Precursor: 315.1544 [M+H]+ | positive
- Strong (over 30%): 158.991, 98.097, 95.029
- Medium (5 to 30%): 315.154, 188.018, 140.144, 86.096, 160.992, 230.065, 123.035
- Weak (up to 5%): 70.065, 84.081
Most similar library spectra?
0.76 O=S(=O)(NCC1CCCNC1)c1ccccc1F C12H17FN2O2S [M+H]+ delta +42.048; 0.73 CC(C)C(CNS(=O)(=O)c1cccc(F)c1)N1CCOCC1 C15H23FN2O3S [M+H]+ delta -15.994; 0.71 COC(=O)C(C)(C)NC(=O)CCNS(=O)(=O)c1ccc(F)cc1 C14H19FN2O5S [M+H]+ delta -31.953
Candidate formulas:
C17H27ClOS (0.0 ppm), C16H27O2PS (+0.6 ppm), C15H23FN2O2S (+2.2 ppm), C8H20F2N8OS (+7.1 ppm); 38 CHNOPSFCl formulas within 10 ppm
Elemental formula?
C15H23FN2O2S
Which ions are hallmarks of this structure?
84.081 = tetrahydropyridinium (piperidine type)
Molecule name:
4-fluoro-N-[2-methyl-3-(piperidin-1-yl)propyl]benzene-1-sulfonamide
Suggested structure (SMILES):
CC(CNS(=O)(=O)c1ccc(F)cc1)CN1CCCCC1
Instrument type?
Bruker timsTOF Pro 2
CE:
40 eV
Collision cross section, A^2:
169.0
